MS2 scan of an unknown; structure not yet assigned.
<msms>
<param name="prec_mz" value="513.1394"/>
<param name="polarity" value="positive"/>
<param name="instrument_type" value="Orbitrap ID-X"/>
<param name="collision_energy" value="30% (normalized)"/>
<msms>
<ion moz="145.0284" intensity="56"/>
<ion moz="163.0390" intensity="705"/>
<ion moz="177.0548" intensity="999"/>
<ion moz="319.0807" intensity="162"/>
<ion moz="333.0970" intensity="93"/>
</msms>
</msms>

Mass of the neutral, [M+H-H2O]+ basis: 513.1394 + 17.0033 = 530.1427 Da
Candidate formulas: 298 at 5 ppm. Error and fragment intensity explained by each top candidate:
C21H23N8O7P -0.1 ppm, 100%
C22H37Cl2O6PS +0.3 ppm, 100%
C22H23ClN8O6 -0.4 ppm, 100%
C22H22F4N4O7 +0.4 ppm, 100%
C26H26O12 +0.5 ppm, 100%
Candidate C26H26O12 preferred (+0.5 ppm, RDBE 14); candidates such as C21H23N8O7P achieve the same coverage only with more heteroatom kinds.
Fragment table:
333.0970 C17H17O7+, loss of C9H8O4
319.0807 C16H15O7+, loss of C10H10O4
177.0548 C10H9O3+, loss of C16H16O8; feruloyl acylium
163.0390 C9H7O3+, loss of C17H18O8; caffeoyl acylium
145.0284 C9H5O2+, loss of C17H20O9
Each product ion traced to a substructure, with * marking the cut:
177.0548 *C(=O)C=Cc1ccc(O)c(OC)c1
163.0390 *C(=O)C=Cc1ccc(O)c(O)c1
Chemical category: Organooxygen compounds
Identified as 4-Caffeoyl-5-feruloylquinic acid (C26H26O12); SMILES: c1cc(O)c(OC)cc1C=CC(=O)OC1CC(O)(C(=O)O)CC(O)C1OC(=O)C=Cc1ccc(O)c(O)c1
Record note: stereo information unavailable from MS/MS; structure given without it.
